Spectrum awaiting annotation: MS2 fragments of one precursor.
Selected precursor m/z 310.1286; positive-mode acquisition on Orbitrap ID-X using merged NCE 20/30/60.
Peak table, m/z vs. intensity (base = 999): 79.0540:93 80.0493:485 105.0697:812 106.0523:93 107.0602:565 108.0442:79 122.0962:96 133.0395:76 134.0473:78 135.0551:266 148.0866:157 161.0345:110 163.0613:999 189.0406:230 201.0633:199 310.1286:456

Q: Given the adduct [M+H]+, what is the neutral mass? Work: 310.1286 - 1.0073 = 309.1213 Da.
16 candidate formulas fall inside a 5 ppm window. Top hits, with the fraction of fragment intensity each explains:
C11H16ClN9 -1.3 ppm, 88%
C9H20FN7S2 +2.5 ppm, 77%
C16H15N5O2 -4.0 ppm, 100%
With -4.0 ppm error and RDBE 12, C16H15N5O2 fits the fragments better than the alternatives.
Peak-by-peak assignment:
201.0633 C9H7N5O+, loss of C7H9O
189.0406 C8H5N4O2+, loss of C8H11N
163.0613 C7H7N4O+, loss of C9H9NO
122.0962 C8H12N+, loss of C8H4N4O2
105.0697 C8H9+, loss of C8H7N5O2
79.0540 C6H7+, loss of C10H9N5O2
Explained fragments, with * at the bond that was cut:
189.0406 *C(=O)Nc1ccc2[nH]nnc(=O)c2c1
163.0613 *Nc1ccc2[nH]nnc(=O)c2c1
122.0962 *NCCc1ccccc1
105.0697 *CCc1ccccc1
Identified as O=C(NCCc1ccccc1)Nc1ccc2[nH]nnc(=O)c2c1 (molecular formula C16H15N5O2).
Caveat: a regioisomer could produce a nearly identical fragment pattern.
